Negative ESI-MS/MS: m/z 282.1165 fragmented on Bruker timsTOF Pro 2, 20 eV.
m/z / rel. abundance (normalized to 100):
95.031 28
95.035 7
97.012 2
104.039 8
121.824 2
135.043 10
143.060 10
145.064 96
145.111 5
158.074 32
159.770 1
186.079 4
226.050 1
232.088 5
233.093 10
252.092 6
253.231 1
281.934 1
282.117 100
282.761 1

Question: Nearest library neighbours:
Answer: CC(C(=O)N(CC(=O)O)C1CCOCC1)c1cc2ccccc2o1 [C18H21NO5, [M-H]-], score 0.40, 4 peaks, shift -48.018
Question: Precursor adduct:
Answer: [M-H]-
Question: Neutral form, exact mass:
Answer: 283.1233
Question: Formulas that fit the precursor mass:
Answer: C12H23F2NS2 (-0.8 ppm), C15H14FN5 (+1.6 ppm), C10H23ClN3O2P (+7.5 ppm); 21 CHNOPSFCl formulas within 10 ppm
Question: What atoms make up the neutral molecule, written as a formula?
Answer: C15H14FN5
Question: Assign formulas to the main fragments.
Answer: 186.079 C9H8N5-; 95.031 C6H4F-
Question: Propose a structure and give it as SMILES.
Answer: Cc1nnnn1-c1cccc(NCc2ccccc2F)c1
